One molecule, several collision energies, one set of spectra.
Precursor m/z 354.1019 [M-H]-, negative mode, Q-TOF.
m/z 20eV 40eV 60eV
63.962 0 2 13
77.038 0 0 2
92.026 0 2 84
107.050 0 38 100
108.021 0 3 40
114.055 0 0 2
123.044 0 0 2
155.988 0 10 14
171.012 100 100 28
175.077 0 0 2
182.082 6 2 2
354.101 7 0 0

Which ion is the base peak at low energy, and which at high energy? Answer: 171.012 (C7H7O3S-) and 107.050 (C7H7O-), respectively.
- Which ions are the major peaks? 171.012 C7H7O3S-; 155.988 C6H4O3S-; 108.021 C6H4O2-; 107.050 C7H7O-; 92.026 C6H4O-; 63.962 O2S-
- Anyone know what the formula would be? C16H21NO6S
- Tentative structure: COc1ccc(S(=O)(=O)CC(C)C(=O)N2CCCC2C(=O)O)cc1
